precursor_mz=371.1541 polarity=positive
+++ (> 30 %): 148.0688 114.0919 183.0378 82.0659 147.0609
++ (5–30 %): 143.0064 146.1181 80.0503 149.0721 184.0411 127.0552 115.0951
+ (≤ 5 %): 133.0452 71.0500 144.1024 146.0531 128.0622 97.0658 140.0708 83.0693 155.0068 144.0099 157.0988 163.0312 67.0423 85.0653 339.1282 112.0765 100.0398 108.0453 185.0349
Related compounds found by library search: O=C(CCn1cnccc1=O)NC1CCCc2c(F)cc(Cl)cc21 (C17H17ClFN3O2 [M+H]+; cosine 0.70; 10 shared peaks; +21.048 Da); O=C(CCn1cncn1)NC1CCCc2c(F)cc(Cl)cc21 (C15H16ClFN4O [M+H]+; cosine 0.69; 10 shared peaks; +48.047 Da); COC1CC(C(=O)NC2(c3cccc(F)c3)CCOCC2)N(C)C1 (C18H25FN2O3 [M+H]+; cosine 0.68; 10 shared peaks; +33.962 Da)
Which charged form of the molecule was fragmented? [M+H]+
Empirical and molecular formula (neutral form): C18H24ClFN2O3
Assign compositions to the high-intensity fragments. 183.0378 C10H9ClF+, 148.0688 C10H9F+, 147.0609 C10H8F+, 114.0919 C6H12NO+, 82.0659 C5H8N+
RDBE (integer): 7
Annotated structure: COCC1CC(OC)CN1C(=O)NC(c1ccc(F)c(Cl)c1)C1CC1
Instrument: Bruker timsTOF Pro 2
Which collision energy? 40 eV
CCS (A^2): 187.8
